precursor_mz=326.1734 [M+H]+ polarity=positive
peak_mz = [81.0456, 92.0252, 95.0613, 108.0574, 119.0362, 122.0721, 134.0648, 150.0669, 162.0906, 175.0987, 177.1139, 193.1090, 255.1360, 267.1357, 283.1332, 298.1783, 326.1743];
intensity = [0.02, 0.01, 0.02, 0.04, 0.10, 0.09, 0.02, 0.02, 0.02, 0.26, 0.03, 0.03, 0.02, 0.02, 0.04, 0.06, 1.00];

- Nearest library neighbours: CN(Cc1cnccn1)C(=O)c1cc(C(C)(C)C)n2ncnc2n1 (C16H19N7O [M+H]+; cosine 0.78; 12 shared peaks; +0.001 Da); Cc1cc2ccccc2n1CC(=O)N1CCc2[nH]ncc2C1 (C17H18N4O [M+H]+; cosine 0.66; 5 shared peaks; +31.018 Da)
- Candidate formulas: C16H19N7O (+3.1 ppm), C12H27N3O5S (-3.1 ppm), C18H25F2NS (-4.5 ppm), C14H29FNO2PS (+6.3 ppm); 32 CHNOPSFCl formulas within 10 ppm
- Neutral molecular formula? C16H19N7O
- Top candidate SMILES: CN(Cc1ncccn1)C(=O)c1cc(C(C)(C)C)n2ncnc2n1
- Any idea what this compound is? 7-tert-butyl-N-methyl-N-[(pyrimidin-2-yl)methyl]-[1,2,4]triazolo[1,5-a]pyrimidine-5-carboxamide
- MS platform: Bruker timsTOF Pro 2
- Energy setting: stepped 20/40/60 eV
- Collision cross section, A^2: 178.3
